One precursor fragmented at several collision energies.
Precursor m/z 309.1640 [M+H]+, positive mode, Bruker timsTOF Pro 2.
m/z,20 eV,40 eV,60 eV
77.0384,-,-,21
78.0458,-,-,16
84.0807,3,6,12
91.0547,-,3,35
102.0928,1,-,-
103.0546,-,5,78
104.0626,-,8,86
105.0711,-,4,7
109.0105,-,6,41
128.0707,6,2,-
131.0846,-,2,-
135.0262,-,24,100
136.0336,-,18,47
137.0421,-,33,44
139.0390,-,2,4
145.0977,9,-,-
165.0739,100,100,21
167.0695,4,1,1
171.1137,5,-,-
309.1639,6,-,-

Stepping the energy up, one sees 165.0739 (C10H13S+) lose its lead to 135.0262 (C8H7S+).
FRAGMENTS	165.0739 C10H13S+, 137.0421 C8H9S+, 136.0336 C8H8S+, 135.0262 C8H7S+, 109.0105 C6H5S+, 104.0626 C8H8+, 103.0546 C8H7+, 91.0547 C7H7+
FORMULA	C16H24N2O2S
NAME	N-{1-[4-(ethylsulfanyl)phenyl]ethyl}-3-hydroxypiperidine-1-carboxamide
SMILES	OC1CCCN(C(=O)NC(C)c2ccc(SCC)cc2)C1
